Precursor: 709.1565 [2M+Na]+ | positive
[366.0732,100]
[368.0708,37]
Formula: C16H14ClN5O2
Precursor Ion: C32H28Cl2N10NaO4+
Instrument: Bruker timsTOF Pro 2
Collision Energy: 40 eV
Ccs: 269.5
